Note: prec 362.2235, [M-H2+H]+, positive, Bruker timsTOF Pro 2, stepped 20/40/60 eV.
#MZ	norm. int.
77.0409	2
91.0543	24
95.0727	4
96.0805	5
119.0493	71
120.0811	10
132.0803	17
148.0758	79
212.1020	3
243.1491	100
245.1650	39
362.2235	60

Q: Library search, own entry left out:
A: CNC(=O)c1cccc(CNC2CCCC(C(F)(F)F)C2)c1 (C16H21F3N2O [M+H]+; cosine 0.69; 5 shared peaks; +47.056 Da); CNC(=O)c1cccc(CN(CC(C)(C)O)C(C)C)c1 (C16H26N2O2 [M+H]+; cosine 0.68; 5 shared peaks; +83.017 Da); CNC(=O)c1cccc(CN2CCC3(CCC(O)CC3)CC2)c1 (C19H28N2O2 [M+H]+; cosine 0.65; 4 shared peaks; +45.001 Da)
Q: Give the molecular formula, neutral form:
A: C23H29N3O
Q: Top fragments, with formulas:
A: 243.1491 C15H19N2O+; 148.0758 C9H10NO+; 119.0493 C8H7O+
Q: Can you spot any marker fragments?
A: 91.0543 = benzyl/tropylium
Q: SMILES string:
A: CNC(=O)c1cccc(CN2CCC(CN3CCc4ccccc43)CC2)c1
